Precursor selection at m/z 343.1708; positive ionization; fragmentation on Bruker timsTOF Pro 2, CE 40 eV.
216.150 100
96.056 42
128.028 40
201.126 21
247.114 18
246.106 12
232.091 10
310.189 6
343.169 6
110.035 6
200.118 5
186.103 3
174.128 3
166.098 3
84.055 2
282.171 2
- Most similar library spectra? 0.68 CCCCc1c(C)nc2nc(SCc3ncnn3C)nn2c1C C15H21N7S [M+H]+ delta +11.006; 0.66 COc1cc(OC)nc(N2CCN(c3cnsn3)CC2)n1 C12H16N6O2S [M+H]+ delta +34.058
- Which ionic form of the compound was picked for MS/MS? [M+H]+
- What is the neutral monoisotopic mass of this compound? 342.1627
- Possible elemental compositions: C18H28Cl2N2 (+1.7 ppm), C17H22N6S (+2.5 ppm), C10H23FN6O6 (-8.1 ppm); 53 CHNOPSFCl formulas within 10 ppm
- Molecular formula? C17H22N6S
- Tentative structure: S(Cc1ncnn1C)c1nnc(-c2ccc(C(C)(C)C)cc2)n1C
